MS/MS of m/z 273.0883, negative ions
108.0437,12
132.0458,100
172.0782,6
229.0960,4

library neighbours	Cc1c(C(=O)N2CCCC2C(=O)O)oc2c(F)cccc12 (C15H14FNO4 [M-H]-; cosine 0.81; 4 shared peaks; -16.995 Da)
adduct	[M-H]-
formula	C14H14N2O4
neutral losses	CO2 (carbon dioxide) to 229.0960
name	(2R)-1-{5-methylfuro[3,2-b]pyridine-2-carbonyl}pyrrolidine-2-carboxylic acid
smiles	Cc1ccc2oc(C(=O)N3CCCC3C(=O)O)cc2n1
instrument	Bruker timsTOF Pro 2
collision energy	40 eV
ccs	175.6
